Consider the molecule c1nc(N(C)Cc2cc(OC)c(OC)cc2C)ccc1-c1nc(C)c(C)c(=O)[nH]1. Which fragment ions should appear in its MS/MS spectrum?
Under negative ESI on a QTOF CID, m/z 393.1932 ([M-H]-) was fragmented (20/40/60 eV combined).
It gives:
High (above 30% of base peak)	393.192 [C22H25N4O3-]	213.080 [C11H9N4O-]	227.094 [C12H11N4O-]
Mid (5-30%)	228.101	200.081 [C11H10N3O-]	91.030 [C5H3N2-]	199.074
Low (below 5%)	243.126 [C13H15N4O-]	116.025
CCS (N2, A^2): 211.1
